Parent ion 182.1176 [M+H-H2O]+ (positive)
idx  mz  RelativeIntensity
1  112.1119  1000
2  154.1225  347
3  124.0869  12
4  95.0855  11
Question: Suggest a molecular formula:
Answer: C10H17NO3
Question: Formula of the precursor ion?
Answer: C10H16NO2+
Question: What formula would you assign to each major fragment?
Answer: 154.1225 C9H16NO+; 112.1119 C7H14N+
Question: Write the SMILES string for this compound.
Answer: CC(=O)NC1(C(=O)O)CCC(C)CC1
Question: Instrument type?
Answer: Orbitrap ID-X
Question: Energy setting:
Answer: NCE 20%
